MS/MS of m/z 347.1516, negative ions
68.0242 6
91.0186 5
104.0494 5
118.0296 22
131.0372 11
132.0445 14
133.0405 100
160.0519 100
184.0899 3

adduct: [M-H]-
neutral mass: 348.1586
candidate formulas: C20H20N4O2 (+0.7 ppm), C20H28OS2 (+2.1 ppm), C12H21FN6O5 (+9.0 ppm); 62 CHNOPSFCl formulas within 10 ppm
formula: C20H20N4O2
fragments: 160.0519 C8H6N3O-; 132.0445 C8H6NO-; 118.0296 C7H4NO-
rdbe: 13
groups: amide; benzene ring
smiles: O=C(COc1cccc(-n2cncn2)c1)NC(c1ccccc1)C1CC1
instrument: Bruker timsTOF Pro 2
collision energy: 60 eV
ccs: 181.8
